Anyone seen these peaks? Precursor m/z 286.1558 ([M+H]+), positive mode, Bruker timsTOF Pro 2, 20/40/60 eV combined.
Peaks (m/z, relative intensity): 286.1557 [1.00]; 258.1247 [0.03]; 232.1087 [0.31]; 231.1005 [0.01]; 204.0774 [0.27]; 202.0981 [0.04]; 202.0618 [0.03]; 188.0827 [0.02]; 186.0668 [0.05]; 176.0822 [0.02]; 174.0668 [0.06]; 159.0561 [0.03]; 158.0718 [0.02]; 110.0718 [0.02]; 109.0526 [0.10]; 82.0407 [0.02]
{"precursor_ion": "C16H20N3O2+", "fragments": "258.1247 C14H16N3O2+; 232.1087 C12H14N3O2+; 204.0774 C10H10N3O2+; 202.0981 C11H12N3O+; 186.0668 C10H8N3O+; 174.0668 C9H8N3O+; 109.0526 C6H7NO+", "neutral_losses": "C2H4 (ethylene) to 258.1247", "formula": "C16H19N3O2", "groups": "aniline nitrogen; benzene ring", "smiles": "CCn1ccnc(Nc2ccc(OCC3CC3)cc2)c1=O"}
